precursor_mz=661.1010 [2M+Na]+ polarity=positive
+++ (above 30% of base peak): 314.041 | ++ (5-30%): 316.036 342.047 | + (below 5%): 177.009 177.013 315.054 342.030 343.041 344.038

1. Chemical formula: C13H13N5OS2
2. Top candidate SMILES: O=C(Cn1nnc(-c2cccs2)n1)NCCc1cccs1
3. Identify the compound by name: 2-[5-(thiophen-2-yl)-2H-1,2,3,4-tetrazol-2-yl]-N-[2-(thiophen-2-yl)ethyl]acetamide
4. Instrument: Bruker timsTOF Pro 2
5. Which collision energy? 40 eV
